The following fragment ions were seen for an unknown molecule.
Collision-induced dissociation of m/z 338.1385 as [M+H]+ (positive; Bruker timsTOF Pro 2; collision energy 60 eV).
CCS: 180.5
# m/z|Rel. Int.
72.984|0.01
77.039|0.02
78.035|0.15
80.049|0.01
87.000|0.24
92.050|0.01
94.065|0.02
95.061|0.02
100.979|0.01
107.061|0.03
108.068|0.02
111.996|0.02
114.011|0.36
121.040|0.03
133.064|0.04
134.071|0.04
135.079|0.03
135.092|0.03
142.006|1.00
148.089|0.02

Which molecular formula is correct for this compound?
C15H20ClN5O2
Which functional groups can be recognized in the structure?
amide; methoxy; piperidine; aryl chloride
Top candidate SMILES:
C1CCCC(c2nc(COC)n[nH]2)N1C(=O)c1cc(Cl)cn1C
